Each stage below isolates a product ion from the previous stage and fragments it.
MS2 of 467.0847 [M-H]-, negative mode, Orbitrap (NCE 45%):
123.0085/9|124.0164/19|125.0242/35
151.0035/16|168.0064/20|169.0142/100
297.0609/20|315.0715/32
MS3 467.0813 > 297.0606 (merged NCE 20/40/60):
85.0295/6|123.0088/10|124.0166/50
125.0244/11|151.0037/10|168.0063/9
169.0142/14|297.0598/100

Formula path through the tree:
C20H19O13- -(C7H6O5)-> C13H13O8-
1. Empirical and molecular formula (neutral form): C20H20O13
2. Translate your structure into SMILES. O=C(OCC1OCC(OC(=O)c2cc(O)c(O)c(O)c2)C(O)C1O)c1cc(O)c(O)c(O)c1
3. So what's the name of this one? Ginnalin a
4. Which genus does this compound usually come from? Acer
